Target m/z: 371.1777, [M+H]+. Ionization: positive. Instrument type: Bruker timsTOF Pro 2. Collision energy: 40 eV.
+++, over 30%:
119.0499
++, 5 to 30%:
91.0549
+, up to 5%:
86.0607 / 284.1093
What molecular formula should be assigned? C21H23FN2O3
What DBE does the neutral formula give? 11
Resolved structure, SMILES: O=C(c1cccc(CN2CCOCC2)c1)N1CCOc2cccc(F)c2C1
Any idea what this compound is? 6-fluoro-4-{3-[(morpholin-4-yl)methyl]benzoyl}-2,3,4,5-tetrahydro-1,4-benzoxazepine
